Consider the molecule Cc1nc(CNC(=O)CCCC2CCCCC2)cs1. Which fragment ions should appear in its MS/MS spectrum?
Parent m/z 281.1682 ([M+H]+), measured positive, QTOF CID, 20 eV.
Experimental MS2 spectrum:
112.022 [76%] <C5H6NS+>
129.049 [100%] <C5H9N2S+>
135.117 [12%] <C10H15+>
281.169 [79%] <C15H25N2OS+>
